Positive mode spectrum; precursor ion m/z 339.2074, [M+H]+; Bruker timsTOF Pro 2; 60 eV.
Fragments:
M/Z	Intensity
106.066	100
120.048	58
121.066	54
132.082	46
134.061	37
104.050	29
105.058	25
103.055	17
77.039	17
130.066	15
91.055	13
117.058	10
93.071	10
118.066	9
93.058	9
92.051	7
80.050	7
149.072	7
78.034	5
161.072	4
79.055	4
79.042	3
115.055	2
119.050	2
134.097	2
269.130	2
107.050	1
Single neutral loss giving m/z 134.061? C13H19NO
Based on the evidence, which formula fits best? C21H26N2O2
How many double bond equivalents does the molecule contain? 10
Top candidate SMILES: CC(C)Oc1ccc(CCNC(=O)C2(c3ccncc3)CCC2)cc1
